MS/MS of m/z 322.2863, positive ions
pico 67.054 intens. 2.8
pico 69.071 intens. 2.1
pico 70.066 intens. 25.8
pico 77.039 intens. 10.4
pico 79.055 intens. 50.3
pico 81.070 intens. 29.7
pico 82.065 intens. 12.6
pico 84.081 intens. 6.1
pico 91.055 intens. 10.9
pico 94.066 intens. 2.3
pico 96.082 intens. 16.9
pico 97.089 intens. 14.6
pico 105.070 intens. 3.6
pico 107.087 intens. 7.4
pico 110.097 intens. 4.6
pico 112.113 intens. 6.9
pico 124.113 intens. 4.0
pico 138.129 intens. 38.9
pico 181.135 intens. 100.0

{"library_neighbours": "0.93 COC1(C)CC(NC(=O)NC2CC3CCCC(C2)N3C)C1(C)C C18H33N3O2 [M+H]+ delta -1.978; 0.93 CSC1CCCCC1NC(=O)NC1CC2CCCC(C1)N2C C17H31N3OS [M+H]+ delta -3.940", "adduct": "[M+H]+", "candidate_formulas": "C16H36FN3O2 (-0.4 ppm), C19H35N3O (+3.1 ppm), C12H32FN9 (+7.9 ppm)", "formula": "C19H35N3O", "groups": "tertiary amine, urea, piperidine", "smiles": "CC1CC(C)(C)CCC1NC(=O)NC1CC2CCCC(C1)N2C", "instrument": "Bruker timsTOF Pro 2", "collision_energy": "60 eV", "ccs": "194.3"}
